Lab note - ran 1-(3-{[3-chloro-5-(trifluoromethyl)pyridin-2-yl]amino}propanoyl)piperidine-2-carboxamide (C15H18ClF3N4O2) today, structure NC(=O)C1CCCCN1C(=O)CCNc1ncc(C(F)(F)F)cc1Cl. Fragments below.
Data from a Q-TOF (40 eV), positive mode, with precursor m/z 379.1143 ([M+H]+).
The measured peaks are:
strong (>30%): 84.0815 138.0922 209.0098
medium (5-30%): 166.0875 251.0200
weak (<5%): 129.1030
